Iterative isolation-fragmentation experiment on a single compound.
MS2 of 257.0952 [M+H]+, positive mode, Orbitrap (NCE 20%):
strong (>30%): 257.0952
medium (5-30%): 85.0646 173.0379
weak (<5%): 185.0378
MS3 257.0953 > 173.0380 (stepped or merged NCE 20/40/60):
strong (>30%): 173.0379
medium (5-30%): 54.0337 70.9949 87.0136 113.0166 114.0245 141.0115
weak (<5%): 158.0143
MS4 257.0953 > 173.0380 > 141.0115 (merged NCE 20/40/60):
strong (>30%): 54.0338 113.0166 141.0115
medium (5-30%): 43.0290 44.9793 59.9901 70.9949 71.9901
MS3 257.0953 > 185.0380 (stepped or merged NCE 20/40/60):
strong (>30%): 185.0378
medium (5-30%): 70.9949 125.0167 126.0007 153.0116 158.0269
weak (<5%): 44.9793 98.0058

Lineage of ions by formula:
C11H17N2O3S+ -(C5H8O)-> C6H9N2O2S+ -(CH4O)-> C5H5N2OS+
C11H17N2O3S+ -(C4H8O)-> C7H9N2O2S+
Formula	C11H16N2O3S
Smiles	Cc1nc(NCC2CCCO2)sc1C(=O)OC
